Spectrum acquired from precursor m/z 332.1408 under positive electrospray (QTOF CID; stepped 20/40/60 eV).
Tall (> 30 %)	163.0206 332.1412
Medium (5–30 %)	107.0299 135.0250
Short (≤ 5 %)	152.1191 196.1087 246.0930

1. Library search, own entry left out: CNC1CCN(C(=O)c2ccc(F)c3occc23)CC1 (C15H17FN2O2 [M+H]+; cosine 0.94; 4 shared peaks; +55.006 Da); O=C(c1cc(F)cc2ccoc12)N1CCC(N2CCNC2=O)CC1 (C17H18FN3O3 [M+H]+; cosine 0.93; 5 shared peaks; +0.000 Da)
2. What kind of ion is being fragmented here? [M+H]+
3. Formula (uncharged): C17H18FN3O3
4. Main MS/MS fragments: 246.0930 C14H13FNO2+; 163.0206 C9H4FO2+; 135.0250 C8H4FO+; 107.0299 C7H4F+
5. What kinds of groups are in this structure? amide, urea, benzene ring, piperidine, furan, aryl fluoride
6. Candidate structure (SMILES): O=C(c1ccc(F)c2occc12)N1CCCC(N2CCNC2=O)C1
